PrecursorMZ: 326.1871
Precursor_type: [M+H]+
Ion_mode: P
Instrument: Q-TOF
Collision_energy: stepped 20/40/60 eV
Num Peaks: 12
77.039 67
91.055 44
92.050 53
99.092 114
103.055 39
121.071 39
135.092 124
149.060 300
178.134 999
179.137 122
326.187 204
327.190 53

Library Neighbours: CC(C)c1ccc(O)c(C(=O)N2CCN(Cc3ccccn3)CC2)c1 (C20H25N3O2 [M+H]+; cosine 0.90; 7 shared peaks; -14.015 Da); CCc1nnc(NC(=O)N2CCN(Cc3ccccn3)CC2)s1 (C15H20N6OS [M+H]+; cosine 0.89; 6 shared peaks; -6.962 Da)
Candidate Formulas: C19H23N3O2 (+2.4 ppm), C9H24FN9OS (-3.2 ppm), C13H25F2N3O4 (-4.6 ppm), C14H21F2N7 (-8.7 ppm); 28 CHNOPSFCl formulas within 10 ppm
Formula: C19H23N3O2
Fragments: 178.134 C10H16N3+; 149.060 C9H9O2+; 135.092 C8H11N2+; 99.092 C5H11N2+; 77.039 C6H5+
Smiles: CCc1ccc(O)c(C(=O)N2CCN(Cc3ccccn3)CC2)c1
